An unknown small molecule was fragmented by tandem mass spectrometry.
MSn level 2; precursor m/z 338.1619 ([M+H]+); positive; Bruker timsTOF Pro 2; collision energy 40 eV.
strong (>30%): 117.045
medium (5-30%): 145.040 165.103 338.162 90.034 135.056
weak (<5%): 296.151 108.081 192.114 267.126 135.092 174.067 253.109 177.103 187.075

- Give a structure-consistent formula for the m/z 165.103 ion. C9H13N2O+
- What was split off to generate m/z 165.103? C9H7N3O
- Molecular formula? C18H19N5O2
- Putative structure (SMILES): Cc1nnc(C23CCCC2CN(C(=O)c2ccc(C#N)c(C)n2)C3)o1
